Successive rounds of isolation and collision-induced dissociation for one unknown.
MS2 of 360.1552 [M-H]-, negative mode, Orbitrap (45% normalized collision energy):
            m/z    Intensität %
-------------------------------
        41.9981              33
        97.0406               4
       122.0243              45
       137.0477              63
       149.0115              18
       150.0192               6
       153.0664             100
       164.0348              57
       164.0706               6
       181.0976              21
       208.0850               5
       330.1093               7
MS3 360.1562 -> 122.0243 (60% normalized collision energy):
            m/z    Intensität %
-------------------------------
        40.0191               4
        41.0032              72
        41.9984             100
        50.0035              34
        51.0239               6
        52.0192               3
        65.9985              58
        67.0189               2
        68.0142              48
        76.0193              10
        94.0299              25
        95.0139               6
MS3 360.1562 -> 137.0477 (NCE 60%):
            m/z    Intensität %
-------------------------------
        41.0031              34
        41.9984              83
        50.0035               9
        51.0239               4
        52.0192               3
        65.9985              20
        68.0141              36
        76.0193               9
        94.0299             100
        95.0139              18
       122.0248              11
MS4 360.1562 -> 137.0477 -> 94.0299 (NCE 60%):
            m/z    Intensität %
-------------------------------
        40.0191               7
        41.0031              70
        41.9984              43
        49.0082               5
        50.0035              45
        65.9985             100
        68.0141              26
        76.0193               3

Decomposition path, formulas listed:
C18H22N3O5- -(C12H18N2O3)-> C6H4NO2-
C18H22N3O5- -(C11H15N2O3)-> C7H7NO2- -(C2H3O)-> C5H4NO-
FORMULA	C18H23N3O5
SMILES	c1cc(OC)c(OC)cc1NC(=O)C(C)N1C(=O)NC2(CCCC2)C1=O
